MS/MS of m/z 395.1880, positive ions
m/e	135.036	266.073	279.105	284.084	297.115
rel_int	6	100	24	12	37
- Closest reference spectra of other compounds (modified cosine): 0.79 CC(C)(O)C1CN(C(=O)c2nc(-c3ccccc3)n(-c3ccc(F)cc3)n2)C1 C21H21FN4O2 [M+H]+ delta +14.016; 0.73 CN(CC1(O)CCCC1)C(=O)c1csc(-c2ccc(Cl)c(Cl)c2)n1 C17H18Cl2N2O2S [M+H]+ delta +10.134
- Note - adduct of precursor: [M+H]+
- What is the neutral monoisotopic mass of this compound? 394.1805
- Determine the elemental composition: C22H23FN4O2
- Which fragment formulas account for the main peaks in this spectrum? 297.115 C16H14FN4O+, 279.105 C16H12FN4+, 266.073 C15H9FN3O+
- Resolved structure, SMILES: CN(C(=O)c1nc(-c2ccccc2)n(-c2ccc(F)cc2)n1)C1CCC(O)CC1
- Instrument: Bruker timsTOF Pro 2
- CE: 40 eV
- Collision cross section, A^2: 197.6
